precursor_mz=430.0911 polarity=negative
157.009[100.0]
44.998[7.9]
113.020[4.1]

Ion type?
[M+HCOO]-
Elemental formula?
C18H15F4NO4
Fragment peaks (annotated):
44.998 CHO2-
What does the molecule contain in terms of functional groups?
ester, amide, benzene ring, aryl fluoride
Report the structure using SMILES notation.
O=C(NCCOCCOC(=O)c1ccc(F)c(F)c1)c1ccc(F)c(F)c1
Instrument:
Orbitrap ID-X
Energy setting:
NCE 20%
